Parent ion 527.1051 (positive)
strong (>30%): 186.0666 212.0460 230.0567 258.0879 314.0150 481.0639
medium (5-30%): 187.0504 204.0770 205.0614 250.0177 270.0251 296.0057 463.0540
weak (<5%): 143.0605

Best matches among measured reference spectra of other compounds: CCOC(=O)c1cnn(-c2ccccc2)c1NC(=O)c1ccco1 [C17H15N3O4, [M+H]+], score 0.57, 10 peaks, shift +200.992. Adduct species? [M+H]+. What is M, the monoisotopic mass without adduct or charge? 526.0968. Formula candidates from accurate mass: C20H27FO11S2 (-0.1 ppm), C24H22N4O6S2 (-0.5 ppm), C26H20ClF5O4 (+1.5 ppm), C24H17ClF2N6O4 (+2.0 ppm), C18H20Cl2N10O5 (-3.2 ppm); 342 CHNOPSFCl formulas within 5 ppm. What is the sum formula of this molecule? C24H17ClF2N6O4. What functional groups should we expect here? ester, amide, benzene ring, furan, pyrazole, pyrimidine. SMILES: FC(F)(Cl)c1cc(-c2ccco2)nc2cc(C(=O)Nc3c(C(=O)OCC)cnn3-c3ccccc3)nn12. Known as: Mycro3. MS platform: Orbitrap ID-X. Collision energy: 45% (normalized).
